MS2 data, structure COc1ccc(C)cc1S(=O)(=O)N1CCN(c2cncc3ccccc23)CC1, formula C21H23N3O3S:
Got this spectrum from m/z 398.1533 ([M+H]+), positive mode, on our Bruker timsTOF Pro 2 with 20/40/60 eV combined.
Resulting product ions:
143.0738 ; intensité 9 / 155.0616 ; intensité 2 / 156.0725 ; intensité 5 / 157.0771 ; intensité 12 / 169.0776 ; intensité 2 /
170.0846 ; intensité 4 / 171.0928 ; intensité 84 / 212.1191 ; intensité 5 / 213.1265 ; intensité 8 / 398.1553 ; intensité 100
Collision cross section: 193.4
